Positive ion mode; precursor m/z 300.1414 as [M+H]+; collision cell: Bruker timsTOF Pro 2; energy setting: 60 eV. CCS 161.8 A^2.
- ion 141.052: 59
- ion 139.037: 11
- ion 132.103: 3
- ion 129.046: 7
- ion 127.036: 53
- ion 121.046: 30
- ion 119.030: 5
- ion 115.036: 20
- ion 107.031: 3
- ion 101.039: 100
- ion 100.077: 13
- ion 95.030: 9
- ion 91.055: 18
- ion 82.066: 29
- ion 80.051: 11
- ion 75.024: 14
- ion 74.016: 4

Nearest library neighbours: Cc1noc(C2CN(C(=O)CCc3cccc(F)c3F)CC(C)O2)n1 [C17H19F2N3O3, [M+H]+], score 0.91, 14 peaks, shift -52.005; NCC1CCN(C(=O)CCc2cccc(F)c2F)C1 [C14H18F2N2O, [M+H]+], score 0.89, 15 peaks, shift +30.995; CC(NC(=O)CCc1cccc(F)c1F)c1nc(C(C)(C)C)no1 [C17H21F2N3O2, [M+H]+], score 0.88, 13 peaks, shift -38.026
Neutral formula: C15H19F2NO3
Ring/double-bond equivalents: 6
2D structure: COC1CC(CO)N(C(=O)CCc2cccc(F)c2F)C1
